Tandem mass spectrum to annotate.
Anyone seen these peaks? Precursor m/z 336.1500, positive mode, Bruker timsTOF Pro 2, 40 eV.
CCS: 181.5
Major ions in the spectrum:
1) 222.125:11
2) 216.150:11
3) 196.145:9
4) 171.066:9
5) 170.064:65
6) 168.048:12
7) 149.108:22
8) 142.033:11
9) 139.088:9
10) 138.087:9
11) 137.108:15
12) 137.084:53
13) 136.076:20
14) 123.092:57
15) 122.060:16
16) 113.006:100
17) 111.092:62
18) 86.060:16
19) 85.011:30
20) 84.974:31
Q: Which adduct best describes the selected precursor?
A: [M+H]+
Q: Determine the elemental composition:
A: C15H21N5O2S
Q: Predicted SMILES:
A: CCc1nnsc1C(=O)NC1CCOC1c1c(C)nn(C)c1C
